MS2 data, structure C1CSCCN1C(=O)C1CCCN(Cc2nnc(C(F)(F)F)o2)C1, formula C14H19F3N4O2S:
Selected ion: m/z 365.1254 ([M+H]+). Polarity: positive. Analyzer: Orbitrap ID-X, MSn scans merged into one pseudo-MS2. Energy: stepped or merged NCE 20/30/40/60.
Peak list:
{53.0385, 11}
{70.0650, 9}
{81.0334, 6}
{88.0214, 7}
{96.0807, 9}
{98.0963, 17}
{116.0527, 16}
{126.0912, 9}
{128.0163, 5}
{156.0475, 7}
{184.0790, 33}
{227.1212, 100}
